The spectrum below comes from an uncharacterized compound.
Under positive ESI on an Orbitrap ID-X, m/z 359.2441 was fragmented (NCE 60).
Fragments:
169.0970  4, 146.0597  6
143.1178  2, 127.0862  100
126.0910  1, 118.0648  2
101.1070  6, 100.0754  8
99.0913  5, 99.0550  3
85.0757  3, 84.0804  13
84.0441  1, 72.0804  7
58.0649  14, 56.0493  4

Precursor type [M+H]+; M(neutral) = 359.2441 - 1.0073 = 358.2368 Da.
Candidates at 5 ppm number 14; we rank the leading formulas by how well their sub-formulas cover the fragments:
C20H30N4O2 -0.1 ppm, 100%
C17H31FN4O3 -3.3 ppm, 96%
C18H35N2O3P -4.8 ppm, 96%
C13H27FN10O +4.2 ppm, 94%
C10H28F2N10O2 +1.0 ppm, 34%
The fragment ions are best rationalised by C20H30N4O2 (delta -0.1 ppm, RDBE 8).
Consistent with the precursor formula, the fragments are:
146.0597 C9H8NO+, loss of C11H23N3O
127.0862 C6H11N2O+, loss of C14H20N2O
101.1070 C5H13N2+, loss of C15H18N2O2
100.0754 C5H10NO+, loss of C15H21N3O
84.0804 C5H10N+, loss of C15H21N3O2
72.0804 C4H10N+, loss of C16H21N3O2
58.0649 C3H8N+, loss of C17H23N3O2
Pieces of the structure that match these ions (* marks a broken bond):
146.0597 *C(=O)NCC(*)c1ccccc1
101.1070 *N1CCCN(*)CC1
84.0804 *C(*)N1CCCC1
72.0804 *N1CCCC1
The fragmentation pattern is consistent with CC(=O)N1CCCN(C(=O)NCC(c2ccccc2)N2CCCC2)CC1, formula C20H30N4O2.
